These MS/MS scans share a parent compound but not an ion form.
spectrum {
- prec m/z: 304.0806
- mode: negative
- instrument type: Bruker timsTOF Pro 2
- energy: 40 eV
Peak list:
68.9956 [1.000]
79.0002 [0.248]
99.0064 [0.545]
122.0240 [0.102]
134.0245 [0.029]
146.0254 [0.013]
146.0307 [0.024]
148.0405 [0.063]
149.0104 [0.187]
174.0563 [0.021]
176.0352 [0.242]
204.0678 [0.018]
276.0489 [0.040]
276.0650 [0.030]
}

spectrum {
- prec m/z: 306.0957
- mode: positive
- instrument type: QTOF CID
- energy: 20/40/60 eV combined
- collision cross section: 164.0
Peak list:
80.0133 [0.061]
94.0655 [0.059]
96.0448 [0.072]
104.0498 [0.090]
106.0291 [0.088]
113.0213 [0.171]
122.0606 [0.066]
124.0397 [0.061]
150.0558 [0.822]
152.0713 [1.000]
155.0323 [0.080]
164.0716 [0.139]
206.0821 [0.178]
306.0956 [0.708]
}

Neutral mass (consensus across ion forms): 305.0879 from 304.0806 as [M-H]-; 305.0884 from 306.0957 as [M+H]+
Candidate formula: C13H14F3NO4. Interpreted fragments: from the [M-H]- precursor, 176.0352 C9H6NO3-, 122.0240 C6H4NO2-, 99.0064 C2H2F3O-, 79.0002 C2HF2O-, 68.9956 CF3-. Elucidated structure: O=C(CCOCC(F)(F)F)Nc1ccc2c(c1)OCCO2.
